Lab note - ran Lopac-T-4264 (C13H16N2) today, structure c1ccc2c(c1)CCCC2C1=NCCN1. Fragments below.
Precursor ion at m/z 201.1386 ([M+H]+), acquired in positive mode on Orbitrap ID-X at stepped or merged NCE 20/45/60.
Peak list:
- tall (30-100%): 91.054,131.085,201.139
- medium (5-30%): 44.049,71.060,129.070
- short (0-5%): 116.062
